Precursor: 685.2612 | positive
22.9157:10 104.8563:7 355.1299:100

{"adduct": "[2M+Na]+", "formula": "C17H21N3O2S", "instrument": "Bruker timsTOF Pro 2", "collision_energy": "40 eV", "ccs": "245.4"}
